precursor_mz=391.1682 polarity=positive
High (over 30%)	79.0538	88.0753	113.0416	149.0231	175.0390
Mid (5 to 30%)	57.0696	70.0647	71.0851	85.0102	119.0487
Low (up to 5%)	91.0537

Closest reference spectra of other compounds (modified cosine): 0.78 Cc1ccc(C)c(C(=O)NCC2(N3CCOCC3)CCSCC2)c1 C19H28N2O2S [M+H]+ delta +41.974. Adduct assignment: [M+H]+. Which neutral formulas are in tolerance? C20H26N2O4S (-1.0 ppm), C14H25F3N2O7 (-1.2 ppm), C20H23F5O2 (-2.3 ppm), C12H25ClF2N6O4 (+3.9 ppm); 60 CHNOPSFCl formulas within 5 ppm. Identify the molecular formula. C20H26N2O4S. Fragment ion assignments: 175.0390 C10H7O3+; 113.0416 C6H9S+; 88.0753 C4H10NO+. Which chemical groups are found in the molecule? amide, methoxy, tertiary amine, thioether, benzene ring, morpholine, furan. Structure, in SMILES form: C1CN(C2(CNC(=O)c3cc4cccc(OC)c4o3)CCSCC2)CCO1. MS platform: Orbitrap ID-X. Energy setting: NCE 60.
